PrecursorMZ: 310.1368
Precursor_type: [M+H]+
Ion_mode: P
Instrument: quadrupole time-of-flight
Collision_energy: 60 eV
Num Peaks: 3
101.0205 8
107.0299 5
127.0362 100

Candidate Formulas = C15H17F2N3O2 (+2.1 ppm), C12H21F2N3O2S (-8.8 ppm), C14H19N3O5 (-9.5 ppm), C10H15F4N7 (-9.6 ppm); 31 CHNOPSFCl formulas within 10 ppm
Formula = C15H17F2N3O2
Smiles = Cn1cc(OC2CN(Cc3c(F)cccc3F)CC2O)cn1
Name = (3R,4R)-1-[(2,6-difluorophenyl)methyl]-4-[(1-methyl-1H-pyrazol-4-yl)oxy]pyrrolidin-3-ol
